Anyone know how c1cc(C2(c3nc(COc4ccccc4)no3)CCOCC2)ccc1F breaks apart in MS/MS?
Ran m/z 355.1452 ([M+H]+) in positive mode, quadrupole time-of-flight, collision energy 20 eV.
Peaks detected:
109.0451		17 "C7H6F+"
123.0609		6 "C8H8F+"
132.0448		24
135.0612		11 "C9H8F+"
149.0725		53
151.0559		7 "C9H8FO+"
161.0762		14 "C11H10F+"
179.0874		82 "C11H12FO+"
188.0870		8
200.0877		8
218.0980		11
355.1458		100 "C20H20FN2O3+"
CCS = 178.4
